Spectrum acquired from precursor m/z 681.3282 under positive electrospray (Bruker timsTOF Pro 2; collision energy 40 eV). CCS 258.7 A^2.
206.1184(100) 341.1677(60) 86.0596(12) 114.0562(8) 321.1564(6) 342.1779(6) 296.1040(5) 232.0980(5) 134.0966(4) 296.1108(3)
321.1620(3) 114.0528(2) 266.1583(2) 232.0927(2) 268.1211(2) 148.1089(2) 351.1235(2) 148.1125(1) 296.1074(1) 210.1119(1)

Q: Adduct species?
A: [2M+H]+
Q: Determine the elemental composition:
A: C17H22F2N2O3
Q: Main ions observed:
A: 341.1677 C17H23F2N2O3+; 134.0966 C9H12N+; 114.0562 C5H8NO2+; 86.0596 C4H8NO+
Q: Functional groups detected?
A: amide; lactam; benzene ring; morpholine
Q: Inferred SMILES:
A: O1CC(=O)N(CC)C(c2ccccc2)C1C(=O)NCCC(C)(F)F
